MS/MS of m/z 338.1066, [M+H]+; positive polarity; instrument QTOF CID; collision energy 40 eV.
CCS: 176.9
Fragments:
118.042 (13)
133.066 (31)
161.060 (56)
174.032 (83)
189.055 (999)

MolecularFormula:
C16H19NO5S
Output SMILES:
COc1ccc2oc(C)c(C(=O)NC3(C)CCS(=O)(=O)C3)c2c1
